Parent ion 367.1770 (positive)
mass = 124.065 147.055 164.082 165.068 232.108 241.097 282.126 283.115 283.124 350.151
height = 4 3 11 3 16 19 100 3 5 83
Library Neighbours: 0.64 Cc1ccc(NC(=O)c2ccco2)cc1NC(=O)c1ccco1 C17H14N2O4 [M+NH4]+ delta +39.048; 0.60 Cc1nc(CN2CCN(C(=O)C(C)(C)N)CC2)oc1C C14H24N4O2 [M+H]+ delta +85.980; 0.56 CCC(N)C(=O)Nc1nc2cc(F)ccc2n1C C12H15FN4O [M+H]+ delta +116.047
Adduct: [M+NH4]+
Neutral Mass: 349.1426
Candidate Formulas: C20H19N3O3 (+1.5 ppm), C12H23F4N3O2S (-4.4 ppm), C9H21F2N5O7 (+6.5 ppm), C17H23N3O3S (-8.1 ppm); 65 CHNOPSFCl formulas within 10 ppm
Formula: C20H19N3O3
Fragments: 350.151 C20H20N3O3+, 282.126 C16H16N3O2+, 232.108 C12H14N3O2+
Groups: amide; benzene ring
Smiles: O=C(Cc1ccccc1)Nc1ccc(OCc2noc(C3CC3)n2)cc1
Instrument: Bruker timsTOF Pro 2
Collision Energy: 20 eV
Ccs: 268.8
